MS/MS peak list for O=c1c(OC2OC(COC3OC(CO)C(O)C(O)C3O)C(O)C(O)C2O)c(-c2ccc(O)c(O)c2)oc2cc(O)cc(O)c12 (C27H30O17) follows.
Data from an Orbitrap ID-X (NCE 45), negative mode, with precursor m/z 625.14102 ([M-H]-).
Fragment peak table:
major: 300.02685 [C15H8O7-], 301.03485 [C15H9O7-]. moderate: 151.00307 [C7H3O4-], 178.99791. minor: 255.02916 [C14H7O5-], 271.02432 [C14H7O6-].
